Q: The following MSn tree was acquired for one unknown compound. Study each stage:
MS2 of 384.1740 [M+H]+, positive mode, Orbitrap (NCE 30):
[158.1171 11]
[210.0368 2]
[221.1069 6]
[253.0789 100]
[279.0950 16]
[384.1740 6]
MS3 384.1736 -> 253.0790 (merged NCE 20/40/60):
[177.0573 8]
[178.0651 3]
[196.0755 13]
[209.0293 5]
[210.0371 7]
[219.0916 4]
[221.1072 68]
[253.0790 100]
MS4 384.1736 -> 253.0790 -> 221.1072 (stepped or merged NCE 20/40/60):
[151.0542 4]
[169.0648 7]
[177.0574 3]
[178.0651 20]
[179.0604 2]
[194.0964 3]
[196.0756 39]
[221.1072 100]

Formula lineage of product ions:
C21H26N3O2S+ -(C6H13NO2)-> C15H13N2S+ -(S)-> C15H13N2+
formula: C21H25N3O2S
class: Dibenzothiazepines
smiles: OCCOCCN1CCN(C2=Nc3ccccc3Sc3ccccc32)CC1
name: quetiapine
